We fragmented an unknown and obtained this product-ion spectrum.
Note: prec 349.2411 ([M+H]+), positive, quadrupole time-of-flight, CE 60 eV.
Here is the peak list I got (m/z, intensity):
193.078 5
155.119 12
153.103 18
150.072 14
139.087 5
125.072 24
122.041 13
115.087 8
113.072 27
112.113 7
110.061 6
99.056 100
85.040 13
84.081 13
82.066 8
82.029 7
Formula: C19H29FN4O
Smiles: C1(Nc2ccccc2F)CCN(C(=O)NCCN(CC)C2CC2)CC1
